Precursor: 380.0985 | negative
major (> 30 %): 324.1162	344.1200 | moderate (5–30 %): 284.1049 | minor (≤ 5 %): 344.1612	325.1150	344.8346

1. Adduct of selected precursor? [M+Cl]-
2. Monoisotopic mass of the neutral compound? 345.1300
3. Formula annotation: C15H18F3N3O3
4. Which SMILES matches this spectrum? C1CCC(CNC(=O)CC(F)(F)F)CN1c1cccc(C(=O)O)n1
5. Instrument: Bruker timsTOF Pro 2
6. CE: 20 eV
7. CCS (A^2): 268.6
